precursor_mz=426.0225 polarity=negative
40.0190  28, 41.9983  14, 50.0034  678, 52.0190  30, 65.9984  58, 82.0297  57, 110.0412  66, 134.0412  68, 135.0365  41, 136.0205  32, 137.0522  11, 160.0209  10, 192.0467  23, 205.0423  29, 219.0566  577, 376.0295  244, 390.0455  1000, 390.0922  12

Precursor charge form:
[M+Cl]-
Mass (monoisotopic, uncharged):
391.0535
Formula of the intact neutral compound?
C18H12ClF2N3O3
Main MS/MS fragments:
390.0455 C18H11ClF2N3O3-; 376.0295 C17H9ClF2N3O3-; 110.0412 C6H5FN-
Parent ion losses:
ClH (hydrogen chloride) to 390.0455
Substructure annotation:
amide, methoxy, benzene ring, aryl fluoride, aryl chloride
Inferred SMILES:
COc1cc(=O)n(-c2ccc(F)cc2)nc1C(=O)Nc1ccc(F)c(Cl)c1
Instrument:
Orbitrap ID-X
Which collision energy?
merged NCE 15/20/60
